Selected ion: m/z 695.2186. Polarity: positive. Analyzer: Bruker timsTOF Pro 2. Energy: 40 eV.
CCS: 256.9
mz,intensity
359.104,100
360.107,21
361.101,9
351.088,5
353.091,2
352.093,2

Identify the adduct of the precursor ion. [2M+Na]+
Which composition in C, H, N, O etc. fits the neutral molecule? C16H20N2O4S
